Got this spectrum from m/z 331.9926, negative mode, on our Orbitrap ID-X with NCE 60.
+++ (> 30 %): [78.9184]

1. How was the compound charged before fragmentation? [M-H]-
2. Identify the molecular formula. C15H12BrNO3
3. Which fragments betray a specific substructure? 78.9184 = bromide
4. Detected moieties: carboxylic acid, ketone, aniline nitrogen, benzene ring, aryl bromide
5. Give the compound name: Bromfenac
6. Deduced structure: Nc1c(CC(=O)O)cccc1C(=O)c1ccc(Br)cc1
